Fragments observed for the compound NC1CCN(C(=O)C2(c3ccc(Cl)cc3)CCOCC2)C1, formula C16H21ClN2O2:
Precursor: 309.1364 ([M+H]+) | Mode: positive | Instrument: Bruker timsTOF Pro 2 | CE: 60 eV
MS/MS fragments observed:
• {102.0476, 0.22} C8H6+
• {115.0554, 0.26} C9H7+
• {116.0631, 0.14} C9H8+
• {125.0159, 1.00} C7H6Cl+
• {129.0706, 0.27} C10H9+
• {130.0787, 0.49} C10H10+
• {137.0156, 0.87} C8H6Cl+
• {139.0322, 0.16} C8H8Cl+
